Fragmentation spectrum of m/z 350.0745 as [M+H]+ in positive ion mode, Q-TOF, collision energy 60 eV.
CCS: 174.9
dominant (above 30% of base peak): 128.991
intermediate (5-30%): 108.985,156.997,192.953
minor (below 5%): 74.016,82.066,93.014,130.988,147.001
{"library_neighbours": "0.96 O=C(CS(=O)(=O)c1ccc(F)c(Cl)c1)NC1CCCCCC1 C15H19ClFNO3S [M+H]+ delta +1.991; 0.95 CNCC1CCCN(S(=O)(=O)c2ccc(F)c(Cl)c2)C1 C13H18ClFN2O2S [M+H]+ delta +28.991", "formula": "C13H17ClFN3O3S", "fragments": "192.953 C6H3ClFO2S+, 128.991 C6H3ClF+", "smiles": "CNC(=O)NC1CCCN(S(=O)(=O)c2ccc(F)c(Cl)c2)C1"}
